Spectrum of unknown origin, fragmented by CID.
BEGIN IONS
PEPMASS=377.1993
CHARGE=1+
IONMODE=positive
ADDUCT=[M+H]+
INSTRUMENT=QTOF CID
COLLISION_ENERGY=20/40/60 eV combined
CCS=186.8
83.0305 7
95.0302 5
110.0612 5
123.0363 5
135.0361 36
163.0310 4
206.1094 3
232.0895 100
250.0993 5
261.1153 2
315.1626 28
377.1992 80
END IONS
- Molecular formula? C19H25FN4O3
- Annotation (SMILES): CCCc1nc(C(=O)N2CCCC(OCCO)C2)nn1-c1ccccc1F
